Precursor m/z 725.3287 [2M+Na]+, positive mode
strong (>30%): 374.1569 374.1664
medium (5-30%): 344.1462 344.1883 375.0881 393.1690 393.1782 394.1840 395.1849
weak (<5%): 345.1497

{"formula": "C19H21N5O2", "instrument": "Bruker timsTOF Pro 2", "collision_energy": "40 eV", "ccs": "260.7"}
